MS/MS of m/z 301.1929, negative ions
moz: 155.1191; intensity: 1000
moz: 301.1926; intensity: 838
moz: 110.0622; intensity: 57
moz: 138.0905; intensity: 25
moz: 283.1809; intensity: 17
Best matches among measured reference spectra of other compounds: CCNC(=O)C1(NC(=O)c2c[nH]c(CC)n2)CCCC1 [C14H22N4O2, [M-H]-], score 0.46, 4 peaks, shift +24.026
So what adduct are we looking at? [M-H]-
Neutral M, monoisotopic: 302.1994
What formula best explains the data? C18H26N2O2
Enter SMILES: C1(NC(=O)CC(C)c2ccccc2)(C(=O)NCC)CCCC1
MS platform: Bruker timsTOF Pro 2
Energy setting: stepped 20/40/60 eV
Collision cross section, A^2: 179.2
